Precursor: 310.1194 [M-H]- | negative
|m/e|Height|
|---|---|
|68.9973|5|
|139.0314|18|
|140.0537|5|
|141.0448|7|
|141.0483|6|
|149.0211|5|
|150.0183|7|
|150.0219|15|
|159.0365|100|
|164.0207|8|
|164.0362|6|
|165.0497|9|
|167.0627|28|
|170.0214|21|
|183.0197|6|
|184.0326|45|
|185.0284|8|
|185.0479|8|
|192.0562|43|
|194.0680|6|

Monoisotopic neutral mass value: 311.1245
Deduce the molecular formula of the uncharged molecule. C15H16F3N3O
What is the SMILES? C1CN(C(=O)CC)CC1Nc1cc(C#N)ccc1C(F)(F)F
Identify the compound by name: 3-[(1-propanoylpyrrolidin-3-yl)amino]-4-(trifluoromethyl)benzonitrile
Instrument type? Bruker timsTOF Pro 2
Energy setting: 60 eV
Collision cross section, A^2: 169.7
